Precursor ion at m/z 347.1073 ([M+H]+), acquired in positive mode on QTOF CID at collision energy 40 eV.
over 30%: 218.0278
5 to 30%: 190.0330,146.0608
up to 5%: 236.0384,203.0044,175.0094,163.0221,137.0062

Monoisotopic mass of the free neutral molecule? 346.0987. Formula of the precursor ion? C17H19N2O4S+. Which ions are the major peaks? 218.0278 C11H8NO2S+, 203.0044 C10H5NO2S+, 190.0330 C10H8NOS+, 175.0094 C9H5NOS+. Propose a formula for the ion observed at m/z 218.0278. C11H8NO2S+. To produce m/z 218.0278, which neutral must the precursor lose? C6H11NO2. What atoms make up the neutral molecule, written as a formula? C17H18N2O4S. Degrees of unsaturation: 10. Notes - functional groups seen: carboxylic acid; amide; methoxy; benzene ring; pyrrolidine; thiazole. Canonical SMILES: COc1ccccc1-c1nc(C(=O)N2CCC(C)(C(=O)O)C2)cs1.
